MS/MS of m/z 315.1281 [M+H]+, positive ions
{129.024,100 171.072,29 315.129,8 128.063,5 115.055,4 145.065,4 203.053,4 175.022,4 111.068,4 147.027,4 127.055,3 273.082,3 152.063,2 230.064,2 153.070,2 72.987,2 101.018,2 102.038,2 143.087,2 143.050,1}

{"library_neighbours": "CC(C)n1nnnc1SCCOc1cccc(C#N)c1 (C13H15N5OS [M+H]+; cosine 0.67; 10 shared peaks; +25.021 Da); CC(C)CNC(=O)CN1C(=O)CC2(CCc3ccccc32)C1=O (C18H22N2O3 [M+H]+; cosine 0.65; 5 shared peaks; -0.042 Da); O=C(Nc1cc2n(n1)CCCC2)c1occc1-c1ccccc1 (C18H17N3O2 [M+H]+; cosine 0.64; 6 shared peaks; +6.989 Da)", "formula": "C16H18N4OS", "fragments": "129.024 C3H5N4S+; 128.063 C10H8+; 115.055 C9H7+", "smiles": "CC(C)n1nnnc1SCCOc1cccc2ccccc12", "instrument": "Bruker timsTOF Pro 2", "collision_energy": "stepped 20/40/60 eV", "ccs": "174.2"}
